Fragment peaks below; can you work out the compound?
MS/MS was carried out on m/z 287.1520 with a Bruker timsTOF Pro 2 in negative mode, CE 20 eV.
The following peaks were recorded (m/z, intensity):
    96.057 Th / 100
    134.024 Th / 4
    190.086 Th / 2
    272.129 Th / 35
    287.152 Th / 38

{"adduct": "[M-H]-", "neutral_losses": "CH3 (a methyl radical) to 272.129", "formula": "C15H20N4O2", "groups": "amide, methoxy, benzene ring", "smiles": "COc1ccc(NC(=O)CC(C)n2nc(C)nc2C)cc1"}
